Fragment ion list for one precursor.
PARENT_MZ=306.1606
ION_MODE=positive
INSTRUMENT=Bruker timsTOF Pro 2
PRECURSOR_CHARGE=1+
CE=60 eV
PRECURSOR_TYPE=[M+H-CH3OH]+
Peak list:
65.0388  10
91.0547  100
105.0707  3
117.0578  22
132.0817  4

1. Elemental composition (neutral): C20H23N3O2
2. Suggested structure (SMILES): COCc1ccccc1NC(C)c1nnc(-c2ccc(C)c(C)c2)o1
